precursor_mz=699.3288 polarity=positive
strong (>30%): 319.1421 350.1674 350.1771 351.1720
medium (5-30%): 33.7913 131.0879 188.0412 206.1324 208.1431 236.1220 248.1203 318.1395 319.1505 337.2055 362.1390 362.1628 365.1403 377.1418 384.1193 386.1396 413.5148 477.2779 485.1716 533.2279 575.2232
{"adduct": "[2M+H]+", "formula": "C18H21F2N3O2", "fragments": "350.1674 C18H22F2N3O2+; 206.1324 C13H17FN+", "groups": "amide, methoxy, benzene ring, pyrrolidine, pyrazole, aryl fluoride", "smiles": "COCC1CN(C(=O)c2cc(C)c(F)cc2F)CC1c1cnn(C)c1", "instrument": "Bruker timsTOF Pro 2", "collision_energy": "40 eV", "ccs": "262.1"}
